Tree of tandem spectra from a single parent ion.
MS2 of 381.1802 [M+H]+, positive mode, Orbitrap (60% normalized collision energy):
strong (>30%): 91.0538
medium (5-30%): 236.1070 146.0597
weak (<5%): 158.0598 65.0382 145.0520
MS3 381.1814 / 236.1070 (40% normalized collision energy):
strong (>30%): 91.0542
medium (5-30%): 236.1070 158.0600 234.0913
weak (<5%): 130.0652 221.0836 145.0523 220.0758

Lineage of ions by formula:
C22H25N2O4+, minus C6H11NO3 gives C16H14NO+
{"formula": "C22H24N2O4", "smiles": "N(C(=O)Cn1ccc2ccc(OCc3ccccc3)cc21)C(C(=O)O)C(C)C"}
